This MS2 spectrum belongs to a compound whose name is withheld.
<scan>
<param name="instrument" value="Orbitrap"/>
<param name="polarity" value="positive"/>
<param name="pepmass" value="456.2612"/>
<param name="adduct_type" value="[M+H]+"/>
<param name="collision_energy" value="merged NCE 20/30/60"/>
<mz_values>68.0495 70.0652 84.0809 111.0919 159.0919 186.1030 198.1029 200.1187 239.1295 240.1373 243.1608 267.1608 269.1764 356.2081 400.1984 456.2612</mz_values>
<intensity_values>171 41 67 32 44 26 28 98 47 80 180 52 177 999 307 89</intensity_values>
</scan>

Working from [M+H]+: M = 456.2612 - 1.0073 = 455.2539 Da.
Mass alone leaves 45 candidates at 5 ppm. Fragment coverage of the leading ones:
C24H33N5O4 +1.5 ppm, 100%
C20H38FNO9 +1.9 ppm, 83%
C19H34ClN9O2 +3.3 ppm, 84%
C18H34N9O3P +3.7 ppm, 96%
C22H30FN9O -4.0 ppm, 87%
Top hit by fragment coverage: C24H33N5O4 [+1.5 ppm, RDBE 11]
With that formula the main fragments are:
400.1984 C20H26N5O4+, loss of butene (C4H8)
356.2081 C19H26N5O2+, loss of a Boc group, as isobutene + CO2 (C5H8O2)
269.1764 C16H21N4+, loss of C8H13NO4
243.1608 C14H19N4+, loss of C10H15NO4
68.0495 C4H6N+, loss of C20H28N4O4
Q: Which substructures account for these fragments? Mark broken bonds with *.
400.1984 *OC(=O)N1CC(N2CCN(c3cc(C)nn3-c3ccccc3)CC2)CC1C(=O)O
356.2081 *N1CC(N2CCN(c3cc(C)nn3-c3ccccc3)CC2)CC1C(=O)O
243.1608 *N1CCN(c2cc(C)nn2-c2ccccc2)CC1
So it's Cc1cc(N2CCN(C3CC(C(=O)O)N(C(=O)OC(C)(C)C)C3)CC2)n(-c2ccccc2)n1, which fits C24H33N5O4.
